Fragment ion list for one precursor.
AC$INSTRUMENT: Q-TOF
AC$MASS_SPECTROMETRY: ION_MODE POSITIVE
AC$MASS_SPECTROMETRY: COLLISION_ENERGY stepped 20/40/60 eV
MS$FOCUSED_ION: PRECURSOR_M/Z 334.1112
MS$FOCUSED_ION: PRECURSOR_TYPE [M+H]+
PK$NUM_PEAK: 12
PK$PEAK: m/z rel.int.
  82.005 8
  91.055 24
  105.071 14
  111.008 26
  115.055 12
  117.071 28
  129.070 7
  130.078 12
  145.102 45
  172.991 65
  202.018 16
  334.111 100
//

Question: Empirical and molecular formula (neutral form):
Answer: C17H19NO4S
Question: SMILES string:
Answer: CC1C(c2ccccc2)CCN1C(=O)c1ccc(S(C)(=O)=O)o1
